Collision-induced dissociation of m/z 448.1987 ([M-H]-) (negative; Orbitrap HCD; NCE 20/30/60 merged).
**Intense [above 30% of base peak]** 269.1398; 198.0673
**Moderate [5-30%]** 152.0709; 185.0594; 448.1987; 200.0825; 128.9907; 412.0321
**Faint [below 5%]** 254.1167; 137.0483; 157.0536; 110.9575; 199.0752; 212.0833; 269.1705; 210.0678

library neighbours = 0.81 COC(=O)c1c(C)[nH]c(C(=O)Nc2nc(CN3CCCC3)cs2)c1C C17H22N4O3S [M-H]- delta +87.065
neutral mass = 449.2063
candidate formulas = C24H27N5O4 (-0.7 ppm), C15H29FN9O4P (-1.0 ppm), C17H24F5N9 (-3.4 ppm); 70 CHNOPSFCl formulas within 5 ppm
formula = C24H27N5O4
fragments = 269.1398 C15H17N4O-, 200.0825 C11H10N3O-, 198.0673 C11H8N3O-, 185.0594 C10H7N3O-, 137.0483 C7H7NO2-
smiles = COc1ccc(-c2ccc(N3CCN(C(=O)Nc4cc(OC)cc(OC)c4)CC3)nn2)cc1
